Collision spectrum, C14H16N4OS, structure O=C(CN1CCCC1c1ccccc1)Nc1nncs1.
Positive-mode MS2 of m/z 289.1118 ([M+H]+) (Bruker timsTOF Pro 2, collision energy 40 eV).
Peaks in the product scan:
peakList <- data.frame(Mz = c(68.0497, 91.0546, 102.0126, 115.0544, 116.0621, 128.0622, 129.0697, 131.0860, 143.0859, 160.1125),
  rel = c(6, 66, 6, 4, 6, 4, 9, 100, 13, 50))
Collision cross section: 165.3
